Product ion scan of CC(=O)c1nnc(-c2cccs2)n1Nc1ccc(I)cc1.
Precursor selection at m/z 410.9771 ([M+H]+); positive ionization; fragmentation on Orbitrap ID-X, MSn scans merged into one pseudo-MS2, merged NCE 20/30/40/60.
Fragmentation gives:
High, over 30%: 76.0307	94.0413	218.9541	230.9415
Mid, 5 to 30%: 50.0151	65.0385	92.0494	220.9460
